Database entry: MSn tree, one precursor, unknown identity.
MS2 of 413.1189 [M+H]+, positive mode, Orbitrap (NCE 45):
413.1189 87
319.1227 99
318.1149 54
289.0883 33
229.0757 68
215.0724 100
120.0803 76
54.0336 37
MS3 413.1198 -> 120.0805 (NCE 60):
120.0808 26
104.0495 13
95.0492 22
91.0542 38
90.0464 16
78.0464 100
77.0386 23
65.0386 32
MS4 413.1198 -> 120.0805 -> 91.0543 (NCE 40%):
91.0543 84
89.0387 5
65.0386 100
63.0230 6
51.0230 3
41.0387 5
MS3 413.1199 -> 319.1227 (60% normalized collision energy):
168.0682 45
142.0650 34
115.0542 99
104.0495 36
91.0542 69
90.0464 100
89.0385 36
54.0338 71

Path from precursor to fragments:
C19H18FN6O2S+ -(CH4NO2S)-> C18H14FN5+
Formula	C19H17FN6O2S
Smiles	CNS(=O)(=O)c1ccc(CNc2ccc3nnc(-c4ccccc4F)n3n2)cc1
